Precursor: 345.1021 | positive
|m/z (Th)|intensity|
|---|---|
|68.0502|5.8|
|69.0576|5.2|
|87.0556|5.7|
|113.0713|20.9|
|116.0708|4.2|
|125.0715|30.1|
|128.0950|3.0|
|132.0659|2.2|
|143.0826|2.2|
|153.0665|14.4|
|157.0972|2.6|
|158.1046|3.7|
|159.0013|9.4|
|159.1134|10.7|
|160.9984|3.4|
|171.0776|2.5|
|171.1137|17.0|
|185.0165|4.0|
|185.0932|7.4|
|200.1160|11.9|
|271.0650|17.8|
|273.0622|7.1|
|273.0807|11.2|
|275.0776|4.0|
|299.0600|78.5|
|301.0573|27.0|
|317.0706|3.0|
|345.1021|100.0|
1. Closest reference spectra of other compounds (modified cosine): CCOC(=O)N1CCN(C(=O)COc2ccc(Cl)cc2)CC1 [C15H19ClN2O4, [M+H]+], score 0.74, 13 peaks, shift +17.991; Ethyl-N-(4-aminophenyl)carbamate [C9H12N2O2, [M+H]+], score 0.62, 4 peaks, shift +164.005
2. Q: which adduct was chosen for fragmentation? [M+H]+
3. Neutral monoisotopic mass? 344.0939
4. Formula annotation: C15H18ClFN2O4
5. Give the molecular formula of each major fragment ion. 299.0600 C13H13ClFN2O3+, 271.0650 C12H13ClFN2O2+, 113.0713 C5H9N2O+
6. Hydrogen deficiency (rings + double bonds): 7
7. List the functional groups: amide; carbamate; benzene ring; piperazine; aryl fluoride; aryl chloride
8. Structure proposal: CCOC(=O)N1CCN(C(=O)COc2ccc(F)cc2Cl)CC1
9. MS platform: Bruker timsTOF Pro 2
10. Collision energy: 20 eV
11. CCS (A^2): 181.2
